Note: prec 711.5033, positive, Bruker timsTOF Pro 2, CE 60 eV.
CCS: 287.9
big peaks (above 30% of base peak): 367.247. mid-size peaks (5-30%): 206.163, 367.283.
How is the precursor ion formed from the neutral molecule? [2M+Na]+
Which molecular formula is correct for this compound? C20H32N4O
Substructures: amide; tertiary amine; aniline nitrogen; benzene ring; piperidine; piperazine
Which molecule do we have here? 2-[(2,6-dimethylphenyl)amino]-1-[4-(1-methylpiperidin-3-yl)piperazin-1-yl]ethan-1-one
Compound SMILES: c1(C)cccc(C)c1NCC(=O)N1CCN(C2CCCN(C)C2)CC1
